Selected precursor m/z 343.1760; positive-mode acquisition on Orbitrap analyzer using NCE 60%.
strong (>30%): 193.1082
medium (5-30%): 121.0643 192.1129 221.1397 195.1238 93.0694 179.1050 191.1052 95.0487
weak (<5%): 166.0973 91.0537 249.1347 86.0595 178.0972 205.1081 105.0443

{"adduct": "[M+H]+", "neutral_mass": "342.1692", "candidate_formulas": "C14H27FO8 (-0.8 ppm), C14H26F3N2O2P (+0.9 ppm), C18H22N4O3 (-1.4 ppm), C10H24ClFN8O2 (-2.2 ppm), C11H27FN6OS2 (+4.5 ppm); 25 CHNOPSFCl formulas within 5 ppm", "formula": "C18H22N4O3", "precursor_ion": "C18H23N4O3+", "fragments": "221.1397 C11H17N4O+, 193.1082 C9H13N4O+, 121.0643 C8H9O+", "smiles": "CC(Oc1ccccc1)C(=O)NCc1nccc(N2CCOCC2)n1"}
